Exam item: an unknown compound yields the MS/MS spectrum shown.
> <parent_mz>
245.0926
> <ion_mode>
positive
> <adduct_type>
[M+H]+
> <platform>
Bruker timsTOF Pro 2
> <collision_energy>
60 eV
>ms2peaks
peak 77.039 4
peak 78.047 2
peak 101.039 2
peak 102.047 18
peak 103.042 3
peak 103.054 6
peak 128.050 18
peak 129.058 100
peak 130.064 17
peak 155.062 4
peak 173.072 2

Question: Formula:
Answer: C13H12N2O3
Question: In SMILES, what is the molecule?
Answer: CC(NC(=O)c1ccc2ncccc2c1)C(=O)O
